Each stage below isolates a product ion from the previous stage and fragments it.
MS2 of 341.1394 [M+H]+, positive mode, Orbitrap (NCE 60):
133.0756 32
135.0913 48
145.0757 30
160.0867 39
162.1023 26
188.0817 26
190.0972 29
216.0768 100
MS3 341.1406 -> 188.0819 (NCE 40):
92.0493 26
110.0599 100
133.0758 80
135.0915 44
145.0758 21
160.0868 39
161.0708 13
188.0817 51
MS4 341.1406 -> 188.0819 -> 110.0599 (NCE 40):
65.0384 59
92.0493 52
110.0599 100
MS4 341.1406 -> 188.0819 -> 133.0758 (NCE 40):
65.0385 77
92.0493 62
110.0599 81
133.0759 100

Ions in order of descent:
C18H18FN4O2+ -(C8H8FNO)-> C10H10N3O+ -(C2HNO)-> C8H9N2+
Formula: C18H17FN4O2
Smiles: Cc1ccn2c(=O)c(NC(=O)Nc3ccc(C)c(F)c3)c(C)nc2c1
